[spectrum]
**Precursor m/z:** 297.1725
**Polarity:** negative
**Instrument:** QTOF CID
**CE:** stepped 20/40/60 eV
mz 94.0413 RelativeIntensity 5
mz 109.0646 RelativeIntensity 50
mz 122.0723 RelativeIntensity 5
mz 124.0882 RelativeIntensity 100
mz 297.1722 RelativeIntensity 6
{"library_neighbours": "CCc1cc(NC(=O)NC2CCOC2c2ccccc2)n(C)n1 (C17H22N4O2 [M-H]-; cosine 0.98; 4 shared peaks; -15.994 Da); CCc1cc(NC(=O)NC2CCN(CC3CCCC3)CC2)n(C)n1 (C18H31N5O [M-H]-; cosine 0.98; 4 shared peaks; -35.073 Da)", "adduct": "[M-H-H2O]-", "neutral_mass": "316.1899", "candidate_formulas": "C9H26ClFN8O (+0.4 ppm), C8H26FN8O2P (+1.0 ppm), C17H24N4O2 (+1.3 ppm), C16H29ClN2O2 (-4.5 ppm), C11H26F2N4O4 (-5.9 ppm); 19 CHNOPSFCl formulas within 10 ppm", "formula": "C17H24N4O2", "fragments": "124.0882 C6H10N3-, 122.0723 C6H8N3-, 109.0646 C7H9O-", "smiles": "CCc1noc(C)c1C(=O)N1CCCCC1Cn1cc(C)cn1"}
